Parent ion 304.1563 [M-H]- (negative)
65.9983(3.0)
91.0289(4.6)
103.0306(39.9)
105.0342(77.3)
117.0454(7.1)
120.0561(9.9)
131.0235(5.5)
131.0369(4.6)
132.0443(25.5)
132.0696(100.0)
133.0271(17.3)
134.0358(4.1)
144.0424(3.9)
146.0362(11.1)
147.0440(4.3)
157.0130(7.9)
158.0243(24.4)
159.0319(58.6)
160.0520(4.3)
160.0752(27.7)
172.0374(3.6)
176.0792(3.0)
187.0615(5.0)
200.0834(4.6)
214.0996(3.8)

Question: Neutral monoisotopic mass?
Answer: 305.1652
Question: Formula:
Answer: C15H20FN5O
Question: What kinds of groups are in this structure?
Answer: amide; pyrazole
Question: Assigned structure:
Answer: CCn1cc(-c2n[nH]cc2C(=O)N2CCCCC(F)C2)cn1
Question: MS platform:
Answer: Bruker timsTOF Pro 2
Question: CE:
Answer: 60 eV
Question: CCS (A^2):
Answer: 174.9
